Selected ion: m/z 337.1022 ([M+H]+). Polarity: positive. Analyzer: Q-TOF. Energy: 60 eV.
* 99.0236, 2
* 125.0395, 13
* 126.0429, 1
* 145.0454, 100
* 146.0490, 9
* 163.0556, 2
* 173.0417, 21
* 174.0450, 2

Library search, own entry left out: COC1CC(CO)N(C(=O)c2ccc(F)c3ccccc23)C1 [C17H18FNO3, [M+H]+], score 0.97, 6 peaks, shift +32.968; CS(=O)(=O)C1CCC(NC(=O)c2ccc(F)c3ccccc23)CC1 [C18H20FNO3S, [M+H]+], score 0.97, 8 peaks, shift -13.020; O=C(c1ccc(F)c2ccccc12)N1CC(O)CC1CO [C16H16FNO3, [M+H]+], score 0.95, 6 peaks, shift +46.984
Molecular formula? C16H17FN2O3S
Which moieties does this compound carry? amide; sulfonamide; benzene ring; piperidine; aryl fluoride
Canonical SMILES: NS(=O)(=O)C1CCCN(C(=O)c2ccc(F)c3ccccc23)C1
